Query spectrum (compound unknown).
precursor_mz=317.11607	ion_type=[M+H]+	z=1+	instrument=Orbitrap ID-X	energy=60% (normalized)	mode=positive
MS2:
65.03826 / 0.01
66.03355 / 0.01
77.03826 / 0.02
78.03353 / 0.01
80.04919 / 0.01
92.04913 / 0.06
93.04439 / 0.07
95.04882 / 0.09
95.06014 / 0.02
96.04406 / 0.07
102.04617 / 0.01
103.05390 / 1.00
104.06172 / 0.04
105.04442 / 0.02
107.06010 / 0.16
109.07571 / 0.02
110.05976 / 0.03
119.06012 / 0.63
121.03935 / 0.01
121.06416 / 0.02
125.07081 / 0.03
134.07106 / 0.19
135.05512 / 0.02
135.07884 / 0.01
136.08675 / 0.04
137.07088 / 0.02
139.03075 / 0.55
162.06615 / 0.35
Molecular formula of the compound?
C16H17ClN4O
2D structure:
c12nccnc1CN(C(=O)NC(C)c1cccc(Cl)c1)CC2
